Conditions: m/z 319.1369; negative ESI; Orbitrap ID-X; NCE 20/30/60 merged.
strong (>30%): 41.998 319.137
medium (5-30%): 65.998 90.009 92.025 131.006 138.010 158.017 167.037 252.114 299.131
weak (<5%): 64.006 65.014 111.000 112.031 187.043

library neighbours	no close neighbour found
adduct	[M-H]-
formula	C16H18F2N4O
fragments	299.131 C16H16FN4O-; 252.114 C15H14N3O-; 138.010 C5HFN3O-; 92.025 C4H2N3-; 41.998 CNO-
rdbe	9
groups	urea, benzene ring, pyrazole
smiles	Cc1ccccc1CC1CN(C(=O)Nc2cnn(C(F)F)c2)C1
